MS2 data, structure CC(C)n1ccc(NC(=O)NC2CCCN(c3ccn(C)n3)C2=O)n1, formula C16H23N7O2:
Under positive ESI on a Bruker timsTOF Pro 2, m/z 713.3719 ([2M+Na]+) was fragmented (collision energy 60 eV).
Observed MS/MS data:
LARGE (30-100%):
368.181, 217.107
MEDIUM (5-30%):
243.086, 148.085
Ion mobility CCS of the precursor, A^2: 257.5
